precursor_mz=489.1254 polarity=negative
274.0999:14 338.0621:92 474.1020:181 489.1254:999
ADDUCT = [M-H]-
FORMULA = C22H26N4O5S2
FRAGMENTS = 474.1020 C21H22N4O5S2-
NEUTRAL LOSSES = CH3 (a methyl radical) to 474.1020
SMILES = c1(OC)cc(OC)ccc1NS(=O)(=O)c1cc(-c2nc(C)c(C(=O)N3CCCC3)s2)n(C)c1
INSTRUMENT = Orbitrap ID-X
COLLISION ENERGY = 20% (normalized)
